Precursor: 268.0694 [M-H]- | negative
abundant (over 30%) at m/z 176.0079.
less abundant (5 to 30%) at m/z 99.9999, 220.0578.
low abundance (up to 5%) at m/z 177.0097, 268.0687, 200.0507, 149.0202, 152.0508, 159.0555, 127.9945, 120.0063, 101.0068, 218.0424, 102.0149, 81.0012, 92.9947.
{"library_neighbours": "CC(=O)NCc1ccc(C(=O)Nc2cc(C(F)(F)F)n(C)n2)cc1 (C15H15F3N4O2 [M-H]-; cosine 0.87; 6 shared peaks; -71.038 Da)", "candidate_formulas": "C10H15N5S2 (-0.8 ppm), C12H10F3N3O (-3.4 ppm), C12H16ClN3S (+4.9 ppm), C9H12ClN7O (-9.3 ppm); 26 CHNOPSFCl formulas within 10 ppm", "formula": "C12H10F3N3O", "fragments": "176.0079 C5HF3N3O-; 99.9999 C4F2N-", "smiles": "Cc1ccc(C(=O)Nc2cc(C(F)(F)F)n[nH]2)cc1", "instrument": "Bruker timsTOF Pro 2", "collision_energy": "40 eV", "ccs": "163.5"}
